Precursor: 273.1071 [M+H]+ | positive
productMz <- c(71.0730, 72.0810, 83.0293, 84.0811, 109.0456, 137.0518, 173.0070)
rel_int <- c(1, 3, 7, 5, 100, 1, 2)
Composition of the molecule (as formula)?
C12H17FN2O2S
Telltale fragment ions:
109.0456 = fluorobenzyl
SMILES:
Cc1c(F)cccc1S(=O)(=O)N1CC(N(C)C)C1
MS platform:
Bruker timsTOF Pro 2
CE:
40 eV
CCS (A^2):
158.3
